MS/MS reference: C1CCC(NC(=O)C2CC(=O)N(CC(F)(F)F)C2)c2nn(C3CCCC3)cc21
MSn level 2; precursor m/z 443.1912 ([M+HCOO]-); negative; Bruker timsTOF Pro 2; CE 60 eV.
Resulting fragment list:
BIG PEAKS (30-100%): [286.1561 [C16H20N3O2-]	258.1605 [C15H20N3O-]]
MID-SIZE PEAKS (5-30%): [286.2057	202.1363	136.0880 [C7H10N3-]	134.0718 [C7H8N3-]	119.0620 [C7H7N2-]	98.0250 [C4H4NO2-]]
CCS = 202.8
